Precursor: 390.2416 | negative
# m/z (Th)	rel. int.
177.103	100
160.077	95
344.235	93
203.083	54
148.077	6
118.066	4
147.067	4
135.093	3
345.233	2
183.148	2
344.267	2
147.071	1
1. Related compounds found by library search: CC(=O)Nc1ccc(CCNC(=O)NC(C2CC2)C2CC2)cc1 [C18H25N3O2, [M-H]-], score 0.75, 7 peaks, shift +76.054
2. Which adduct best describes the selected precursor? [M+HCOO]-
3. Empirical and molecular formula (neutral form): C20H31N3O2
4. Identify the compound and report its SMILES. CC(=O)Nc1ccc(CCNC(=O)NC2CCC(C)(C)CC2C)cc1
5. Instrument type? Bruker timsTOF Pro 2
6. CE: 40 eV
7. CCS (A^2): 194.7
